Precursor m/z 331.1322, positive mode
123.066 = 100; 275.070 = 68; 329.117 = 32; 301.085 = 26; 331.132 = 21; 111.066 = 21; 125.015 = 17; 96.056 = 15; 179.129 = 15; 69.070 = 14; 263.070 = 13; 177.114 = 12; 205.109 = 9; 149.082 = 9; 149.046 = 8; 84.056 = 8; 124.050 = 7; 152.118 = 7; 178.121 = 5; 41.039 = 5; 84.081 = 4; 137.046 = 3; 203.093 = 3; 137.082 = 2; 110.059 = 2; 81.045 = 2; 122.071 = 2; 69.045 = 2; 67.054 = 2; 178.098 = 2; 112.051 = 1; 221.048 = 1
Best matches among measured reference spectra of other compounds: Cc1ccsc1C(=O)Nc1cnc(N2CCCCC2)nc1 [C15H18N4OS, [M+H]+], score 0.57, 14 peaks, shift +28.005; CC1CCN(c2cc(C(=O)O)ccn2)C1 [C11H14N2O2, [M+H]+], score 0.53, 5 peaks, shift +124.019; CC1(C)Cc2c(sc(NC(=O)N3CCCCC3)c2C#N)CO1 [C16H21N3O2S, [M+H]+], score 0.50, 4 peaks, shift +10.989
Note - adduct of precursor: [M+H]+
Which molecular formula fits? C17H19ClN4O
Assign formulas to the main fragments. 301.085 C15H14ClN4O+; 275.070 C13H12ClN4O+; 263.070 C12H12ClN4O+; 179.129 C9H15N4+; 125.015 C7H6Cl+; 123.066 C5H7N4+; 96.056 C4H6N3+; 69.070 C5H9+
Which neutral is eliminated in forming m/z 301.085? C2H6
Which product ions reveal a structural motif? 125.015 = chlorobenzyl
Total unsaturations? 10
Q: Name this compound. 2-(4-CHLOROPHENYL)-N-[2-(PIPERIDIN-1-YL)PYRIMIDIN-5-YL]ACETAMIDE
SMILES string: O=C(Cc1ccc(Cl)cc1)Nc1cnc(N2CCCCC2)nc1
Instrument: Orbitrap ID-X
Collision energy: NCE 60%
